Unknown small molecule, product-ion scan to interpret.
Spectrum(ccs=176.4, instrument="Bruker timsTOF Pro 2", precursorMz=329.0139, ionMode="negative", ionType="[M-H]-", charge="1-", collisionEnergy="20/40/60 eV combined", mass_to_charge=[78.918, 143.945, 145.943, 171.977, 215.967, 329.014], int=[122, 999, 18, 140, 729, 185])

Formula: C12H15BrN2O4
Smiles: CCn1cc(Br)cc1C(=O)N1CCOCC1C(=O)O
